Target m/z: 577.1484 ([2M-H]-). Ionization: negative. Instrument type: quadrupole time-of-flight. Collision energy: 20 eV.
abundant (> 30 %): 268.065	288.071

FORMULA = C10H10F3N5O2
SMILES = O=C(NCc1c[nH]c(=O)[nH]1)c1ccn(CC(F)(F)F)n1
